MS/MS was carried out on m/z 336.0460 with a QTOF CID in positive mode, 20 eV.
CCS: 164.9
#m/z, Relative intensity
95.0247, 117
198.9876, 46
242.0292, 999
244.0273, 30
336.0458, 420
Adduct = [M+H]+
Neutral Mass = 335.0382
Formula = C13H14BrN5O
Fragments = 242.0292 C9H13BrN3+; 198.9876 C7H8BrN2+; 95.0247 C4H3N2O+
Smiles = O=C(c1cn[nH]c1)N1CCN(c2ccc(Br)cn2)CC1
